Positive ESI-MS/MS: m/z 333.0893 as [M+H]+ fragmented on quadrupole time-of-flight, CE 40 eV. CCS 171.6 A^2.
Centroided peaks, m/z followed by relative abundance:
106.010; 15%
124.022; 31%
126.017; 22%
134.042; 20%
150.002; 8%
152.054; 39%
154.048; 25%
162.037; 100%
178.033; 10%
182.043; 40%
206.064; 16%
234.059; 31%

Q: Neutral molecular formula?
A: C14H15F3N2O2S
Q: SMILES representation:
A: O=C(CCC(=O)N1CCSc2ccccc21)NCC(F)(F)F
